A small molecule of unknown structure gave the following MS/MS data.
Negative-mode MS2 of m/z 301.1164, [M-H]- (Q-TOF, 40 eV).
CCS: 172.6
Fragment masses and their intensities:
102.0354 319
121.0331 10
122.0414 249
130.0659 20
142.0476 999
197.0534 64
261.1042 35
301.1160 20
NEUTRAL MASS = 302.1231
PRECURSOR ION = C17H15F2N2O-
FRAGMENTS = 142.0476 C7H6F2N-, 122.0414 C7H5FN-, 102.0354 C7H4N-
FORMULA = C17H16F2N2O
RDBE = 10
GROUPS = amide, secondary amine, benzene ring
SMILES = O=C(Nc1cccc(C(F)F)c1)C1Cc2ccccc2CN1
